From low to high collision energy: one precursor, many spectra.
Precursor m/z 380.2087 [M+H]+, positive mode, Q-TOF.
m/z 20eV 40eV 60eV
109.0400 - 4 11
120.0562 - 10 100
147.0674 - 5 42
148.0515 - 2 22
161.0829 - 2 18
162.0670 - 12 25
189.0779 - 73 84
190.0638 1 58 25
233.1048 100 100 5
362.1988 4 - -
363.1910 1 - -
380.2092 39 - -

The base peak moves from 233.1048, C11H13N4O2+, at the lowest energy to 120.0562, C6H6N3+, at the highest.
1. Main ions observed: 233.1048 C11H13N4O2+, 189.0779 C9H9N4O+, 162.0670 C8H8N3O+, 161.0829 C8H9N4+, 148.0515 C7H6N3O+, 147.0674 C7H7N4+, 120.0562 C6H6N3+, 109.0400 C5H5N2O+
2. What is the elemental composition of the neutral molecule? C21H25N5O2
3. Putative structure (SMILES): CCc1ccc(C2CNCCN2C(=O)c2nc(-c3cnn(C)c3)oc2C)cc1
